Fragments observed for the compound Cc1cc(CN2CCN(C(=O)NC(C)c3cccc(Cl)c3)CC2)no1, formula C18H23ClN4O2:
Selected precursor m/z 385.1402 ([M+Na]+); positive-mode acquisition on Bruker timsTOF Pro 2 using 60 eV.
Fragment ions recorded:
Ion m/z	Int.	Ion
70.0645	0.954	C4H8N+
77.0385	0.151	C6H5+
84.0675	0.374	C4H8N2+
98.0825	0.105
99.0919	0.894	C5H11N2+
103.0543	1.000	C8H7+
139.0319	0.728	C8H8Cl+
Collision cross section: 179.0
